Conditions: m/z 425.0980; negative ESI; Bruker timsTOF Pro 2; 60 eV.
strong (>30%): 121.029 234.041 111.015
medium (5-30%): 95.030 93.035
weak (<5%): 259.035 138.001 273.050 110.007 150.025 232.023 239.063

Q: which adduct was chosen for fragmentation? [M-H]-. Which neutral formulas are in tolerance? C22H19FN2O4S (+0.8 ppm), C14H19Cl2F3N8 (-2.1 ppm), C14H26ClF2O8P (+7.2 ppm), C17H17ClF2N6O3 (+8.0 ppm); 275 CHNOPSFCl formulas within 10 ppm. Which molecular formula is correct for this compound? C22H19FN2O4S. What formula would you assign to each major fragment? 273.050 C14H10FN2OS-; 259.035 C13H8FN2OS-; 234.041 C12H9FNOS-; 138.001 C6H4NOS-; 121.029 C7H5O2-; 111.015 C5H5NS-; 95.030 C6H4F-; 93.035 C6H5O-. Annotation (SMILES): Cc1cc(NC(=O)c2cccc(F)c2)sc1C(=O)N1CCOc2cc(O)ccc2C1. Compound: 3-fluoro-N-[5-(8-hydroxy-2,3,4,5-tetrahydro-1,4-benzoxazepine-4-carbonyl)-4-methylthiophen-2-yl]benzamide.
